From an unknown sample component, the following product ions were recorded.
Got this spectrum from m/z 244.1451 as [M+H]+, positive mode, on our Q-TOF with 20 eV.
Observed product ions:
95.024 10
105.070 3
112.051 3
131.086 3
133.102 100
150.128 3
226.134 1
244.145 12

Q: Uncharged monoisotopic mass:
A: 243.1372
Q: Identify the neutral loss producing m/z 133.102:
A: C4H5N3O
Q: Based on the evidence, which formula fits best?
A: C14H17N3O
Q: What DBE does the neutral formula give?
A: 8
Q: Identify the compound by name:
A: N-[2-(3,5-dimethylphenyl)ethyl]-1H-pyrazole-3-carboxamide
Q: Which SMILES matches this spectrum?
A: Cc1cc(C)cc(CCNC(=O)c2cc[nH]n2)c1
